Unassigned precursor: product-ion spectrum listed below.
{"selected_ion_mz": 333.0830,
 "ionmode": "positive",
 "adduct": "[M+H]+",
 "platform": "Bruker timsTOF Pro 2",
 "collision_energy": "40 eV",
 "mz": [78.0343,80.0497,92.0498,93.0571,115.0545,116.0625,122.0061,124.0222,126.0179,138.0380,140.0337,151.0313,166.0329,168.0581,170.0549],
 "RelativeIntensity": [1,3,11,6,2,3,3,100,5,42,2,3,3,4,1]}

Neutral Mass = 332.0750
Precursor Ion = C17H18ClN2OS+
Formula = C17H17ClN2OS
Groups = amide, thioether, benzene ring, pyridine, aryl chloride
Smiles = O=C(CSCc1ccccn1)NC1CC1c1ccccc1Cl
